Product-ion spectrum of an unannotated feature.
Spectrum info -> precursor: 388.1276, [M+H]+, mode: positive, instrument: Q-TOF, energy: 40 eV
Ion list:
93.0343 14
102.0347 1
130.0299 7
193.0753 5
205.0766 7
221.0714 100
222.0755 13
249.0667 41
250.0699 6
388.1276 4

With [M+H]+ as the ion type, we get M = 388.1276 - 1.0073 = 387.1203.
Candidates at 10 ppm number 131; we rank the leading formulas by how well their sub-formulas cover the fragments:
C15H14FN9O3 -0.1 ppm, 100%
C13H16F3N9S +0.5 ppm, 100%
C16H18N7O3P -1.4 ppm, 100%
C20H16F3N3O2 +2.2 ppm, 100%
C18H13N9O2 +2.8 ppm, 100%
While C20H16F3N3O2 and C18H13N9O2 explain an equal share of the peaks, the assignment goes to C20H16F3N3O2 (+2.2 ppm, RDBE 13).
Can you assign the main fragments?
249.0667 C15H9N2O2+, loss of C5H8F3N
221.0714 C14H9N2O+, loss of C6H8F3NO
205.0766 C14H9N2+, loss of C6H8F3NO2
193.0753 C13H9N2+, loss of C7H8F3NO2
Explained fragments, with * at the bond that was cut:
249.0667 *C(=O)c1nn(-c2ccccc2)c(=O)c2ccccc12
221.0714 *c1nn(-c2ccccc2)c(=O)c2ccccc12
These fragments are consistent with N-cyclopropyl-4-oxo-3-phenyl-N-(2,2,2-trifluoroethyl)-3,4-dihydrophthalazine-1-carboxamide, C20H16F3N3O2 (O=C(c1nn(-c2ccccc2)c(=O)c2ccccc12)N(CC(F)(F)F)C1CC1).
